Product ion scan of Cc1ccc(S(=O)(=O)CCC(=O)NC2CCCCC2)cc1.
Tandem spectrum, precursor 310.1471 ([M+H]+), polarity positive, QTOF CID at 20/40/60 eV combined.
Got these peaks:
Abundant [>30%]: m/z 139.0221 [C7H7OS+],211.0430 [C10H11O3S+]
Less abundant [5-30%]: m/z 77.0388 [C6H5+],91.0547 [C7H7+],111.0270 [C6H7S+],154.1235 [C9H16NO+],228.0694 [C10H14NO3S+],310.1477 [C16H24NO3S+]
Ion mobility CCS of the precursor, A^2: 178.6
